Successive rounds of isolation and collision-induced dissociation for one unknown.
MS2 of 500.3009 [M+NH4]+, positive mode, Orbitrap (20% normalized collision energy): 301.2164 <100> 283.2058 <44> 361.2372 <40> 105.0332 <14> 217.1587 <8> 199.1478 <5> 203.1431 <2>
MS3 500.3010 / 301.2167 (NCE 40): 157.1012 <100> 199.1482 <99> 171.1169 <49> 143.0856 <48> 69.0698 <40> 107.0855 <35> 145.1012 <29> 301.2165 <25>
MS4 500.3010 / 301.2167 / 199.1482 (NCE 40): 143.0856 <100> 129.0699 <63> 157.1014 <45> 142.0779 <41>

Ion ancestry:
C29H42NO6+, minus C9H13NO4 gives C20H29O2+, minus C5H10O2 gives C15H19+
1. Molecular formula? C29H38O6
2. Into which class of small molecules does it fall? Lipids and lipid-like molecules > Prenol lipids > Diterpenoids
3. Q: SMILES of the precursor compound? CC(=O)OC1C(OC(=O)c2ccccc2)C2C(C)(C)CC(=O)CC2(C)C23CCC(C)(C2)C(O)CC13
